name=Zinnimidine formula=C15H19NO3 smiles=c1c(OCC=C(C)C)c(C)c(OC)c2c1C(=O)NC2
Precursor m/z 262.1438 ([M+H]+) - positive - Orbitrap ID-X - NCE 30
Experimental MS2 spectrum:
strong (>30%): 194.0814 [C10H12NO3+]
medium (5-30%): 151.0755 [C9H11O2+]
weak (<5%): 165.0549 [C9H9O3+] 179.0581 [C9H9NO3+] 193.0737 [C10H11NO3+]
